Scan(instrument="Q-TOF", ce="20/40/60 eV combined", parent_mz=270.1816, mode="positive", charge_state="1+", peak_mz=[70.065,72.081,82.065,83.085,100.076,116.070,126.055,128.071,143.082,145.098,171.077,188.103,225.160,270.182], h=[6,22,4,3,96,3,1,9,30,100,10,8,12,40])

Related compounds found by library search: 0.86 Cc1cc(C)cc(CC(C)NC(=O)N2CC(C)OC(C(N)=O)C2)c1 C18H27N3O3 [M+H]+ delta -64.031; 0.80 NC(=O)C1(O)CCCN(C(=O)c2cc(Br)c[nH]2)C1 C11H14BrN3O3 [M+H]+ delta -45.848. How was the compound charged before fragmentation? [M+H]+. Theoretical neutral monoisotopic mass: 269.1739. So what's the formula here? C13H23N3O3. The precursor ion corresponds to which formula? C13H24N3O3+. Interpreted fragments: 225.160 C12H21N2O2+, 188.103 C7H14N3O3+, 171.077 C7H11N2O3+, 145.098 C6H13N2O2+, 143.082 C6H11N2O2+, 128.071 C6H10NO2+, 100.076 C5H10NO+, 72.081 C4H10N+. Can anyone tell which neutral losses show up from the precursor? CH3NO (formamide (or NH3 + CO)) to 225.160. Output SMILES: CC1CN(C(=O)NCC2(C)CCC2)CC(C(N)=O)O1. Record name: (6R)-6-methyl-N4-[(1-methylcyclobutyl)methyl]morpholine-2,4-dicarboxamide.
